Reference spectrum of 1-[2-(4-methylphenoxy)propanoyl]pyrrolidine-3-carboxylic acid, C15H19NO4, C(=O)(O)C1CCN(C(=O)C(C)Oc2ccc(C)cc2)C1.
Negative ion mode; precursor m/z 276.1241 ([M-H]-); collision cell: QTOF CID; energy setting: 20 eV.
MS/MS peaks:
106.0656	8	C7H8N-
107.0491	15	C7H7O-
114.0555	4	C5H8NO2-
160.1131	47	C11H14N-
178.0873	48	C10H12NO2-
276.1239	100	C15H18NO4-
